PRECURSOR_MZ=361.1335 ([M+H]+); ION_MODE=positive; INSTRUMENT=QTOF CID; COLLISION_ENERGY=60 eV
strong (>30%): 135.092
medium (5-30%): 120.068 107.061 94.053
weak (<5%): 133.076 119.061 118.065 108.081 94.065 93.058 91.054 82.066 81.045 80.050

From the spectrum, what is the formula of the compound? C17H20N4O3S. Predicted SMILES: O=C1NCCc2ccc(S(=O)(=O)NCc3cn4c(n3)CCCC4)cc21.
